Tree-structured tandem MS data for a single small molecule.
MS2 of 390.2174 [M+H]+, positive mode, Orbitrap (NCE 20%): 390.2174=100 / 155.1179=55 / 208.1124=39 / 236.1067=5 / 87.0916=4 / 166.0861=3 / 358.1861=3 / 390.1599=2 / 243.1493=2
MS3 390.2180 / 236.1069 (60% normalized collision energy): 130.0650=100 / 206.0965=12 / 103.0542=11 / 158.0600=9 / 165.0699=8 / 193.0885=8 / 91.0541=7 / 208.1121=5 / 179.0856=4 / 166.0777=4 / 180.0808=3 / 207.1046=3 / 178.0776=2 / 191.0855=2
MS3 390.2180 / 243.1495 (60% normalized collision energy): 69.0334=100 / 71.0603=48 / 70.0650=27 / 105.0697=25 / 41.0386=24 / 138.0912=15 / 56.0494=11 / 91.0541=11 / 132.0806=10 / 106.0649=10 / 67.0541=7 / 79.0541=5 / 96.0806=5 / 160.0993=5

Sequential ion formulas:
C24H28N3O2+, minus C8H14N2O gives C16H14NO+
C24H28N3O2+, minus C9H9NO gives C15H19N2O+
Top-ranked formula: C24H27N3O2. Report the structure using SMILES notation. O=C(C1CC1)N1CCN(C(=O)C(c2ccccc2)N2CCc3ccccc32)CC1.
